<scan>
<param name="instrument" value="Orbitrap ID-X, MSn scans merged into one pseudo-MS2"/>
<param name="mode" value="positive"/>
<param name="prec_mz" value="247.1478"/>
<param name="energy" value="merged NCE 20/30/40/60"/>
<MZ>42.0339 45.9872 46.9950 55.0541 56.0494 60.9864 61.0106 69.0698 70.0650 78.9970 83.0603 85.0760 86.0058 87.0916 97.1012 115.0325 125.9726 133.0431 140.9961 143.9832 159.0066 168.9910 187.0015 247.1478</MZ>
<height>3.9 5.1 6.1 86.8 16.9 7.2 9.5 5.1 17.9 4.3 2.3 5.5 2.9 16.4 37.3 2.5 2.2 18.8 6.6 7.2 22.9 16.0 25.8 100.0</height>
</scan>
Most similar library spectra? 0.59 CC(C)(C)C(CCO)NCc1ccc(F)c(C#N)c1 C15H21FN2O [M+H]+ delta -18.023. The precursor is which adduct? [M+H]+. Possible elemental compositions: C9H16F2N6 (+0.3 ppm), C11H19F5 (-0.7 ppm), C11H22N2O2S (+1.3 ppm), C6H17F3N6O (-4.3 ppm); 5 CHNOPSFCl formulas within 5 ppm. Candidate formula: C11H22N2O2S. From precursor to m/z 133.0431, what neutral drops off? C7H14O. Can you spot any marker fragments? 70.0650 = pyrrolinium (proline/pyrrolidine immonium). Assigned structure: NC1CCN(S(=O)(=O)CC2CCCCC2)C1.
